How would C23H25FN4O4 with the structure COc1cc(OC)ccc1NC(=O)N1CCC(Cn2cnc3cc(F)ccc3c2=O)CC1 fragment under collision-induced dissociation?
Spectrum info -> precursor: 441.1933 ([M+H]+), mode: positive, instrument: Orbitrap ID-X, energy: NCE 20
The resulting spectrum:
[288.1145,999] "C15H15FN3O2+"
[441.1933,292] "C23H26FN4O4+"
[262.1349,274] "C14H17FN3O+"
[98.0961,73] "C6H12N+"
[180.0654,27] "C9H10NO3+"
